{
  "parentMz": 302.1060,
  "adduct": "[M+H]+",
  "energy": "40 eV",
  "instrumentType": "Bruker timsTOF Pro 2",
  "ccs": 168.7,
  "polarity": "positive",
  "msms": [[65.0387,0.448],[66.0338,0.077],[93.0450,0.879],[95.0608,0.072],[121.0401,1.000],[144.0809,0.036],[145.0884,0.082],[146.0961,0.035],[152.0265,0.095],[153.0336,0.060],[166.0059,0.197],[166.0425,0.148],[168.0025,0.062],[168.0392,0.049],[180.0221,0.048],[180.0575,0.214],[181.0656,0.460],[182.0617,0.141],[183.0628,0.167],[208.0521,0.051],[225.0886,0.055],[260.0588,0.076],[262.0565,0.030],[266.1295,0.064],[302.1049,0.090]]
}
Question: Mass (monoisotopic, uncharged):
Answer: 301.0982
Question: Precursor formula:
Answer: C16H17ClN3O+
Question: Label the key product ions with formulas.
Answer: 180.0575 C10H11ClN+; 121.0401 C6H5N2O+; 93.0450 C5H5N2+
Question: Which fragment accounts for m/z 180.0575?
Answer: C10H11ClN+
Question: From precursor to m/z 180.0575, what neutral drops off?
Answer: C6H6N2O
Question: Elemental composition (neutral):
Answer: C16H16ClN3O
Question: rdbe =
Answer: 10
Question: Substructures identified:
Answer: amide; benzene ring; aryl chloride
Question: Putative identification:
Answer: 7-chloro-1-(6-methylpyridazine-3-carbonyl)-2,3,4,5-tetrahydro-1H-1-benzazepine
Question: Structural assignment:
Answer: c12ccc(Cl)cc1CCCCN2C(=O)c1ccc(C)nn1
